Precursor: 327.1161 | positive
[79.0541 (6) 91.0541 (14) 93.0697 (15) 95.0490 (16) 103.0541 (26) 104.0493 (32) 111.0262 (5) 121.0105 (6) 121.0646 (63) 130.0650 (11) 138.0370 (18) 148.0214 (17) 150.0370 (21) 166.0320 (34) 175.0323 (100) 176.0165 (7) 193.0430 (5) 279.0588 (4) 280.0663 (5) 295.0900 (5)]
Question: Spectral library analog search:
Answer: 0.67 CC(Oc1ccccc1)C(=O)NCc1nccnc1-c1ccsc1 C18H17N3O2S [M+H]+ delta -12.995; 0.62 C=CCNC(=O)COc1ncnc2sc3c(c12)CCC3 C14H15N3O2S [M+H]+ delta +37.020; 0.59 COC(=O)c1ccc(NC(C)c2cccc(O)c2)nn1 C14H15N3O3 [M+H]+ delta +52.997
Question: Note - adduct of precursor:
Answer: [M+H]+
Question: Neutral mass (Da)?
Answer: 326.1089
Question: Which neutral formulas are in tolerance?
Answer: C18H18N2O2S (-0.2 ppm), C9H20FN6O2PS (-0.6 ppm), C13H13F3N6O (-4.5 ppm); 31 CHNOPSFCl formulas within 5 ppm
Question: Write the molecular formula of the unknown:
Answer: C18H18N2O2S
Question: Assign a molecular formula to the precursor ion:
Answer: C18H19N2O2S+
Question: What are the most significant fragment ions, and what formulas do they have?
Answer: 175.0323 C9H7N2S+, 121.0646 C8H9O+, 103.0541 C8H7+
Question: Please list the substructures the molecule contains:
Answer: methoxy; benzene ring; thiophene; pyrimidine
Question: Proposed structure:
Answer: COCCc1ccc(Oc2ncnc3sc4c(c23)CCC4)cc1
Question: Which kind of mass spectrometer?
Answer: Orbitrap ID-X
Question: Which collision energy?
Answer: NCE 60
